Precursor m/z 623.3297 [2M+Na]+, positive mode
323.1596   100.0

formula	C15H20N6O
rdbe	9
instrument	Bruker timsTOF Pro 2
collision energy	20 eV
ccs	242.1
